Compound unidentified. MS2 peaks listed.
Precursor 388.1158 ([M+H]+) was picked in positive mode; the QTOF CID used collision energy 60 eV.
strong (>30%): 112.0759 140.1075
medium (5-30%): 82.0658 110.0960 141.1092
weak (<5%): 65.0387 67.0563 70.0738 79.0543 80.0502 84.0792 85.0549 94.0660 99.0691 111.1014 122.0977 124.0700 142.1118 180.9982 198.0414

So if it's [M+H]+, the molecule itself is 388.1158 - 1.0073 = 387.1085 Da.
Mass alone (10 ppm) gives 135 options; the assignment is C16H17ClF3N5O, error +3.0 ppm, RDBE 9.
Key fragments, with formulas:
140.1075 C8H14NO+, loss of C8H4ClF3N4
112.0759 C6H10NO+, loss of C10H8ClF3N4
110.0960 C7H12N+, loss of C9H6ClF3N4O
82.0658 C5H8N+, loss of C11H10ClF3N4O
Structure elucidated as FC(F)(F)c1cc(Cl)ccc1-n1nnnc1CN1CCOC2(CCC2)C1; its formula is C16H17ClF3N5O.
